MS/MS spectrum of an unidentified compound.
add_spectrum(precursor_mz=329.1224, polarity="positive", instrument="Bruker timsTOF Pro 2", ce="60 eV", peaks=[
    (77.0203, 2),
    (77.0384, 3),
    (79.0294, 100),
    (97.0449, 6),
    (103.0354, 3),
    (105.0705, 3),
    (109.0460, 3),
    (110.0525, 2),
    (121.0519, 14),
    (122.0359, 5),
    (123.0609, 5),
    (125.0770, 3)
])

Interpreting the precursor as [M+H]+ gives M = 329.1224 - 1.0073, i.e. 328.1151 Da.
Formula: C14H15F3N4O2, +1.3 ppm, RDBE 8 (one of 61 candidates at 10 ppm).
Main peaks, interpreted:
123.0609 C8H8F+, loss of C6H8F2N4O2
103.0354 C5H5F2+, loss of C9H11FN4O2
97.0449 C6H6F+, loss of C8H10F2N4O2
79.0294 C4H3N2+, loss of C10H13F3N2O2
Confirmed: c1cnc(-c2noc(=O)n2CC2CCC(C(F)(F)F)CC2)nc1 (C14H15F3N4O2).
